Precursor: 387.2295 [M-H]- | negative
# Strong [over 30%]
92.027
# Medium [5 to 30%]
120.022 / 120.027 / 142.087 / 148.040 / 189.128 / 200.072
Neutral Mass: 388.2362
Formula: C22H32N2O4
Precursor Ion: C22H31N2O4-
Smiles: CN(CC(=O)O)C1CCN(C(=O)c2ccc(OCC3CCCCC3)cc2)CC1
Instrument: Bruker timsTOF Pro 2
Collision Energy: 60 eV
Ccs: 214.0
